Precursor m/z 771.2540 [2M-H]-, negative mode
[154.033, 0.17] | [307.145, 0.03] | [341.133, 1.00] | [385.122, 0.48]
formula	C20H22N2O4S
fragments	341.133 C19H21N2O2S-, 154.033 C7H8NOS-
groups	carboxylic acid; amide; benzene ring; piperidine; thiophene
smiles	CC(=O)NCc1ccc(C(=O)N2CCC(C(=O)O)(c3ccccc3)CC2)s1
instrument	Bruker timsTOF Pro 2
collision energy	stepped 20/40/60 eV
ccs	271.0
